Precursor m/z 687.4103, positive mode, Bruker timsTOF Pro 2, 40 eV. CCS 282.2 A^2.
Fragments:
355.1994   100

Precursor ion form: [2M+Na]+
Formula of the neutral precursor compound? C19H28N2O3
PRECURSOR_FORMULA: C38H56N4NaO6+
